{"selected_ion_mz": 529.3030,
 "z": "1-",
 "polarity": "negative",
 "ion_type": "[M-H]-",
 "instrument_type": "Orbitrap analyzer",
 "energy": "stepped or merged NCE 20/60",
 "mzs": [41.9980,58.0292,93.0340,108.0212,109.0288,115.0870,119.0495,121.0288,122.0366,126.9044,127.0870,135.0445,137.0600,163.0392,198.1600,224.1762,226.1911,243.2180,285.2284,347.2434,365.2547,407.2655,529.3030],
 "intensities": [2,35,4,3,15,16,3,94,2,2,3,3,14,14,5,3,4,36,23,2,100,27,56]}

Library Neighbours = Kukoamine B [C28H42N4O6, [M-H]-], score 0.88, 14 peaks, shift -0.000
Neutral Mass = 530.3104
Candidate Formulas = C24H47FO11 (+0.1 ppm), C28H42N4O6 (-0.3 ppm), C25H46ClF3N2O4 (+0.9 ppm), C22H43N8O5P (+1.6 ppm), C21H45ClF2N8OS (+1.7 ppm); 90 CHNOPSFCl formulas within 5 ppm
Formula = C28H42N4O6
Fragments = 407.2655 C21H35N4O4-, 365.2547 C19H33N4O3-, 243.2180 C12H27N4O-, 121.0288 C7H5O2-, 58.0292 C2H4NO-
Class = Phenols
Name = Kukoamine A
Smiles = O=C(CCc1ccc(O)c(O)c1)NCCCNCCCCNCCCNC(=O)CCc1ccc(O)c(O)c1
